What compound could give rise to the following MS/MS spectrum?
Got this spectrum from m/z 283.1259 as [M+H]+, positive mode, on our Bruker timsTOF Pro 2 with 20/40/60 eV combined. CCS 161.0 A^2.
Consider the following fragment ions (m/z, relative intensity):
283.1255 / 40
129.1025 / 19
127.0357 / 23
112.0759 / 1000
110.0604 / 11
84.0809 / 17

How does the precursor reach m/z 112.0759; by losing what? C8H7F2NO
Elemental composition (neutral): C14H16F2N2O2
Note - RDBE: 7
Name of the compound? 2-(2,3-difluorophenyl)-N-(1-methyl-2-oxopiperidin-4-yl)acetamide
Connectivity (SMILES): CN1CCC(NC(=O)Cc2cccc(F)c2F)CC1=O
